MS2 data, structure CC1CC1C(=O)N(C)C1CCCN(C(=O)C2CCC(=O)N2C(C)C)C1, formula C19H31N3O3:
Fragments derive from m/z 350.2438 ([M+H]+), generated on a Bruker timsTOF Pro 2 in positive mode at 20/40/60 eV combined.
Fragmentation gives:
83.049 216
84.044 999
84.081 177
115.123 38
126.092 876
195.113 22
197.166 388
226.155 52
268.202 795
308.197 74
350.244 750
